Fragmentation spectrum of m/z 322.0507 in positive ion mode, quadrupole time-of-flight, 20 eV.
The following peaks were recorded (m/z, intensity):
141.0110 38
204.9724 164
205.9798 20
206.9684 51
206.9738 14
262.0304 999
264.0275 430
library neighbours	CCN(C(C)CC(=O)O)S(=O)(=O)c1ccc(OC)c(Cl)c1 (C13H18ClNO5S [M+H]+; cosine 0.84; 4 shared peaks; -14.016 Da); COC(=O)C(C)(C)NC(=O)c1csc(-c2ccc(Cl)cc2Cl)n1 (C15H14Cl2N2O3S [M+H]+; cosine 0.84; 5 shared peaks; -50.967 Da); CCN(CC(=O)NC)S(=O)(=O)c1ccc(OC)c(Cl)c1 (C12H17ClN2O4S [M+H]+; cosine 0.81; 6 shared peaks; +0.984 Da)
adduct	[M+H]+
formula	C12H16ClNO5S
rdbe	5
smiles	CCN(CCC(=O)O)S(=O)(=O)c1ccc(Cl)c(OC)c1
